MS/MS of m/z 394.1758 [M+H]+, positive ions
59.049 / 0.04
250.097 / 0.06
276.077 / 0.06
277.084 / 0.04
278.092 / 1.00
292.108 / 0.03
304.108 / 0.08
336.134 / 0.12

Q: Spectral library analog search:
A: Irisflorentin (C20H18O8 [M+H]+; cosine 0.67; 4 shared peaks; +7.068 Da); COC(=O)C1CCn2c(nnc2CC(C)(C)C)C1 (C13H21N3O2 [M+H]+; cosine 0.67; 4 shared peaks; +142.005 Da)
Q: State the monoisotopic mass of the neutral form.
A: 393.1689
Q: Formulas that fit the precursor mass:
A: C14H27N5O6S (+0.8 ppm), C22H23N3O4 (-0.8 ppm), C13H29ClFN3O7 (+1.8 ppm), C11H26ClF2N7O4 (-4.5 ppm); 47 CHNOPSFCl formulas within 5 ppm
Q: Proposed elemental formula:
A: C22H23N3O4
Q: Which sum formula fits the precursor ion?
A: C22H24N3O4+
Q: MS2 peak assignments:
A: 336.134 C19H18N3O3+; 304.108 C18H14N3O2+; 278.092 C16H12N3O2+
Q: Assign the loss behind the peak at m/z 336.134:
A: C3H6O
Q: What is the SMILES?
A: C#Cc1cccc(Nc2ncnc3cc(OCCOC)c(OCCOC)cc23)c1
Q: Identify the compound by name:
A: Erlotinib
Q: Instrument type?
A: Orbitrap ID-X
Q: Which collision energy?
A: NCE 45
